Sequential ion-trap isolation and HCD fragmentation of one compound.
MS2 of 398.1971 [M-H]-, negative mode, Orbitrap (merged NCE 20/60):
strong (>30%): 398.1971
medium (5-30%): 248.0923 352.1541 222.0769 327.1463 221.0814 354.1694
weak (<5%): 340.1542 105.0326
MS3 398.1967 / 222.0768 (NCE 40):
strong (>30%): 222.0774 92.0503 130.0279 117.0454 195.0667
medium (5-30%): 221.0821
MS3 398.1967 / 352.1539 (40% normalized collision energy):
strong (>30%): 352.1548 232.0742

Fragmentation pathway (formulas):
C24H24N5O-, minus C12H16O gives C12H8N5-
Which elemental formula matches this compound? C24H25N5O
Identified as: N-(3,5-DIMETHYLPHENYL)-2-[4-(MORPHOLIN-4-YL)PHENYL]IMIDAZO[1,2-A]PYRAZIN-3-AMINE
Structure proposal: Cc1cc(C)cc(Nc2c(-c3ccc(N4CCOCC4)cc3)nc3cnccn23)c1
